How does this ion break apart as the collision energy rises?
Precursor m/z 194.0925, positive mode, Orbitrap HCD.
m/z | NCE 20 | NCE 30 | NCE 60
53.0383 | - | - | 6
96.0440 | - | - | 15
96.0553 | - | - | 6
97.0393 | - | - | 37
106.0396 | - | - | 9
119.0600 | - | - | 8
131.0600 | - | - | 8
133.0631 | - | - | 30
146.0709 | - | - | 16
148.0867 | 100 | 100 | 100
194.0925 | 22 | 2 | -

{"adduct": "[M+H]+", "fragments": "148.0867 C8H10N3+, 146.0709 C8H8N3+, 133.0631 C7H7N3+, 96.0440 C5H6NO+", "formula": "C9H11N3O2", "smiles": "C1CCN(c2ncccn2)C1C(=O)O"}
